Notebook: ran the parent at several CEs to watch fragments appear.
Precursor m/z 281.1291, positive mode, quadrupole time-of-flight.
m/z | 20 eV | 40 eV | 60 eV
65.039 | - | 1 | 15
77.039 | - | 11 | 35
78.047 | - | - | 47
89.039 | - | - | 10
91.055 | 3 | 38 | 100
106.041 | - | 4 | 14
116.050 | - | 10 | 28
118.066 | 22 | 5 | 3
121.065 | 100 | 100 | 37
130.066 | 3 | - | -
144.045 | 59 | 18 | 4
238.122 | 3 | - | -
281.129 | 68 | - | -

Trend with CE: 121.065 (C8H9O+) dominant early, 91.055 (C7H7+) dominant late.
What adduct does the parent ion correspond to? [M+H]+. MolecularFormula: C17H16N2O2. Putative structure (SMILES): COc1cccc(CNC(=O)c2ccc3cc[nH]c3c2)c1. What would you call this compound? N-[(3-methoxyphenyl)methyl]-1H-indole-6-carboxamide.
